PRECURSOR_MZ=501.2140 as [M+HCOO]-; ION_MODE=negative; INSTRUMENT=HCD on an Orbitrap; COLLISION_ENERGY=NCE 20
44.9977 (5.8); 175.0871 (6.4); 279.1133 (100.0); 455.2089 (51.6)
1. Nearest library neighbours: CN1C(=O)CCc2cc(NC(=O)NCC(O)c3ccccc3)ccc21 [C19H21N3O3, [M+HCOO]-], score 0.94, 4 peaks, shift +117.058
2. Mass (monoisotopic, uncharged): 456.2161
3. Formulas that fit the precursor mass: C27H28N4O3 (-0.8 ppm), C12H29F5N10OS (-1.9 ppm), C24H34F2O4S (+2.7 ppm), C21H34Cl2N6O (-2.9 ppm), C17H29ClF4N8 (+4.0 ppm); 81 CHNOPSFCl formulas within 5 ppm
4. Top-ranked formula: C27H28N4O3
5. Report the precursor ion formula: C28H29N4O5-
6. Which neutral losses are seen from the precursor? CH2O2 (formic acid from the adduct) to 455.2089
7. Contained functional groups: amide; lactam; urea; benzene ring
8. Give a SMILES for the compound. Cc1ccc(CNC(=O)c2cccc(CNC(=O)Nc3ccc4c(c3)CCC(=O)N4C)c2)cc1
